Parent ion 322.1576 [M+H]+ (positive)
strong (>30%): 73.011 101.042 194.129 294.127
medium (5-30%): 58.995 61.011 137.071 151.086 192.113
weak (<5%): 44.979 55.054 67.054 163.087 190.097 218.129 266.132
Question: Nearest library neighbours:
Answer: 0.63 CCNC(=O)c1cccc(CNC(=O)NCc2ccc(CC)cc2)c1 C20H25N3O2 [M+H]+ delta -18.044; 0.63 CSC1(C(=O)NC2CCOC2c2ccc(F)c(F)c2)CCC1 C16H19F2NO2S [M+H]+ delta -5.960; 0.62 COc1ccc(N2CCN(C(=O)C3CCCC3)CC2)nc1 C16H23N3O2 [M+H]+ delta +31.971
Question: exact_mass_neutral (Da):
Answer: 321.1511
Question: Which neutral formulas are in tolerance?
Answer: C11H23F4N3OS (+1.6 ppm), C18H24ClNO2 (+2.4 ppm), C16H23N3O2S (-2.4 ppm), C24H19N (-4.4 ppm), C9H23N9S2 (-4.5 ppm); 16 CHNOPSFCl formulas within 5 ppm
Question: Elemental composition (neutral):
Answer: C16H23N3O2S
Question: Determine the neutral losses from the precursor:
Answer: C2H4 (ethylene) to 294.127
Question: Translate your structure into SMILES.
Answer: COc1cncc(N2CCN(C(=O)C3(SC)CCC3)CC2)c1
Question: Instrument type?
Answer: Orbitrap ID-X
Question: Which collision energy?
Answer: NCE 45
